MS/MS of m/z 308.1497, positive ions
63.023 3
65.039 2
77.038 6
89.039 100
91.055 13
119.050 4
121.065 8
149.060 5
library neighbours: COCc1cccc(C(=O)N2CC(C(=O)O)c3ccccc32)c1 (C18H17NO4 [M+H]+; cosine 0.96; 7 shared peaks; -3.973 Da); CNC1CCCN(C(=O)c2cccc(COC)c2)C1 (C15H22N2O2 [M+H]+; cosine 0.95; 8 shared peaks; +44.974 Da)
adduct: [M+H]+
candidate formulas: C16H21NO5 (+1.5 ppm), C11H22ClN5O3 (+4.3 ppm), C20H21NS (+9.6 ppm), C9H21F4N5S (-9.6 ppm); 24 CHNOPSFCl formulas within 10 ppm
formula: C16H21NO5
fragments: 149.060 C9H9O2+, 121.065 C8H9O+, 91.055 C7H7+, 89.039 C7H5+, 77.038 C6H5+
diagnostic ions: 91.055 = benzyl/tropylium, 77.038 = phenyl
groups: carboxylic acid, amide, methoxy, benzene ring
smiles: COCc1cccc(C(=O)N(CC(=O)O)C2CCOCC2)c1
name: 2-{1-[3-(methoxymethyl)phenyl]-N-(oxan-4-yl)formamido}acetic acid
instrument: Bruker timsTOF Pro 2
collision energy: 60 eV
ccs: 171.0
